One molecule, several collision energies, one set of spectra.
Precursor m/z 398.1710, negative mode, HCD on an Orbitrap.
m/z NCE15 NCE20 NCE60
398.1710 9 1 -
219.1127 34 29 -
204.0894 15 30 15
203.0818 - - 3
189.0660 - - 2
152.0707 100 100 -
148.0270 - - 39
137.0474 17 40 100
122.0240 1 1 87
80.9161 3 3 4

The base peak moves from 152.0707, C8H10NO2-, at the lowest energy to 137.0474, C7H7NO2-, at the highest.
{"adduct": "[M-H]-", "fragments": "219.1127 C12H15N2O2-, 152.0707 C8H10NO2-, 148.0270 C7H4N2O2-, 137.0474 C7H7NO2-", "formula": "C21H25N3O5", "smiles": "COc1cccc(NC(=O)Nc2ccc3c(c2)N(C)C(=O)C(C)(C)CO3)c1OC"}
